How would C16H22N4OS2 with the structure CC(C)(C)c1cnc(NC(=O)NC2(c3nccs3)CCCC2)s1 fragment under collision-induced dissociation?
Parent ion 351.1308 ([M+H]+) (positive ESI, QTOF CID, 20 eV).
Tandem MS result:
152.0535 | 94 C8H10NS+; 157.0803 | 3 C7H13N2S+; 169.0803 | 55 C8H13N2S+; 183.0594 | 100 C8H11N2OS+; 200.0860 | 10 C8H14N3OS+; 351.1318 | 9 C16H23N4OS2+
Ion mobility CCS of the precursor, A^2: 184.5
